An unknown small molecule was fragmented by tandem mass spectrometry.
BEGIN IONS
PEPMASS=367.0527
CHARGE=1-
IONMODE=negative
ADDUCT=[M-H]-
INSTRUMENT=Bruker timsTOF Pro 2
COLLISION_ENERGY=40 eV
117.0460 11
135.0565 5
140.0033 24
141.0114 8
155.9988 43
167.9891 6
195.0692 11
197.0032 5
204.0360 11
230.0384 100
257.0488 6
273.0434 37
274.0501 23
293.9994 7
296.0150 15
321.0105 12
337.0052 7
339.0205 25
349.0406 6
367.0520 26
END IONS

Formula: C16H17ClN2O4S. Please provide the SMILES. CCOc1cc(C)c(Cl)cc1S(=O)(=O)Nc1ccccc1C(N)=O.
